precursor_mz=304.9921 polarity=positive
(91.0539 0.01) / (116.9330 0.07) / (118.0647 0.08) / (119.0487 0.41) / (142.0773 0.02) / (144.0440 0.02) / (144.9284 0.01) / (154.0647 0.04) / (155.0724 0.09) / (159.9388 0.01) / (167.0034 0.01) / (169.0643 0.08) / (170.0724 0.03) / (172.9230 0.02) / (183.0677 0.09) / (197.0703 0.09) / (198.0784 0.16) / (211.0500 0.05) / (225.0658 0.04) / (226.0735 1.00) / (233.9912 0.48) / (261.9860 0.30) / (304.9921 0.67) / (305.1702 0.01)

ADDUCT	[M+H]+
FORMULA	C13H9BrN2O2
FRAGMENTS	226.0735 C13H10N2O2+, 198.0784 C12H10N2O+, 197.0703 C12H9N2O+
SMILES	Cc1ccc(-c2nnc(-c3ccc(Br)o3)o2)cc1
INSTRUMENT	Orbitrap ID-X
COLLISION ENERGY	NCE 30%
